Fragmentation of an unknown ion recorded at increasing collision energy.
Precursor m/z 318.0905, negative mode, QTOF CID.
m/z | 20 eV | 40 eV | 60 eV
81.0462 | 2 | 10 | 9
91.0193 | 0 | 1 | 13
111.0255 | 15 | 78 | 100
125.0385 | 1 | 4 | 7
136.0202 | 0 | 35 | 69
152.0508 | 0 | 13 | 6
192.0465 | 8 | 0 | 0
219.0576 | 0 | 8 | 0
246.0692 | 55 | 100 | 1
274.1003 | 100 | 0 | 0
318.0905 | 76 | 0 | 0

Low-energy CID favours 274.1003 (C14H13FN3O2-), whereas high-energy CID favours 111.0255 (C6H4FO-).
- Note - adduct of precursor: [M-H]-
- Which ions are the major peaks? 274.1003 C14H13FN3O2-; 246.0692 C12H9FN3O2-; 136.0202 C7H3FNO-; 111.0255 C6H4FO-; 91.0193 C6H3O-
- What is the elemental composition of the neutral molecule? C15H14FN3O4
- Which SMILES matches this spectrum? Cn1ncc(C(=O)O)c1C(=O)NC1CCOc2ccc(F)cc21
